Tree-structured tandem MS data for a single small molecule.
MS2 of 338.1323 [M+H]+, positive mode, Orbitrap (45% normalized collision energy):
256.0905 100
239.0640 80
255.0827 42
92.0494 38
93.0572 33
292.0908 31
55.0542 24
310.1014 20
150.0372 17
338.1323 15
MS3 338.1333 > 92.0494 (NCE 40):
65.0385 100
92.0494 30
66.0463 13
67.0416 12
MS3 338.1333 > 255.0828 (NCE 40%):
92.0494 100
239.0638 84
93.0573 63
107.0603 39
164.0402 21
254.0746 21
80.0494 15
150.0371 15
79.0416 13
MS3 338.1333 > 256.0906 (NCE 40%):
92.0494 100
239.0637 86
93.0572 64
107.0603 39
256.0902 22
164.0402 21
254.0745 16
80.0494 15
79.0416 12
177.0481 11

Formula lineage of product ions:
C19H20N3OS+ -(C13H14N2OS)-> C6H6N+
C19H20N3OS+ -(C5H6O)-> C14H14N3S+
1. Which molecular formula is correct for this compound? C19H19N3OS
2. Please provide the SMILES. c1ccc(C)c2nc(N(Cc3cccnc3)C(=O)C3CCC3)sc12
